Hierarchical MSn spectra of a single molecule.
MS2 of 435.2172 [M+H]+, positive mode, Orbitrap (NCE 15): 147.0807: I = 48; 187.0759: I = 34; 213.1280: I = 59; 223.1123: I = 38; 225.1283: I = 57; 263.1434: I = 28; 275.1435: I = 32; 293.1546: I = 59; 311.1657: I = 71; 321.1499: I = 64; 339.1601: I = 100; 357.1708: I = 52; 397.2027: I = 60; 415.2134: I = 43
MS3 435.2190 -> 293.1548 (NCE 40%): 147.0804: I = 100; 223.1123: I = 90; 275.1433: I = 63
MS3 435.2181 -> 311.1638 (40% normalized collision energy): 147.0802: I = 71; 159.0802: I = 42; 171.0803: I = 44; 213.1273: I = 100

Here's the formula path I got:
C24H32FO6+ -(C7H10O3)-> C17H22FO3+
C24H32FO6+ -(C4H9FO3)-> C20H23O3+
formula	C24H31FO6
name	Triamcinolone acetonide
smiles	C(O)C(=O)C12OC(C)(C)OC1CC1C3CCC4=CC(=O)C=CC4(C)C3(F)C(O)CC12C
